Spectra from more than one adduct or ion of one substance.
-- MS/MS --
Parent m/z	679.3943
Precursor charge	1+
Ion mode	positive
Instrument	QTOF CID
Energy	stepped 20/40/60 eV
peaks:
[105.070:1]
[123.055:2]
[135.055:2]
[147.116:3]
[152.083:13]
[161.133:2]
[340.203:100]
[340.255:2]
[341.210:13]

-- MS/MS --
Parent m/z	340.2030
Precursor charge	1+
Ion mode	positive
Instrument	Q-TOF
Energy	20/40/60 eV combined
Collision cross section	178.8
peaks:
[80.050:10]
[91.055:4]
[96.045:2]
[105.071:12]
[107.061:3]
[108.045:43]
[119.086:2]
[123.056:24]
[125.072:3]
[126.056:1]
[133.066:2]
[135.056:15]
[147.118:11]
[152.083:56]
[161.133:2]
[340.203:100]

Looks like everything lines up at 339.1935 from 679.3943 as [2M+H]+; 339.1957 from 340.2030 as [M+H]+ neutral.
- Best-fit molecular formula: C20H25N3O2
- Write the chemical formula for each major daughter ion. from the [M+H]+ precursor, 152.083 C7H10N3O+, 135.056 C7H7N2O+, 123.056 C6H7N2O+, 108.045 C6H6NO+, 105.071 C8H9+
- Any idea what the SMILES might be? CC(C)Cc1ccc(CCC(=O)N2CCc3nc[nH]c(=O)c3C2)cc1
- Proper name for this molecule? 6-{3-[4-(2-methylpropyl)phenyl]propanoyl}-3H,4H,5H,6H,7H,8H-pyrido[4,3-d]pyrimidin-4-one
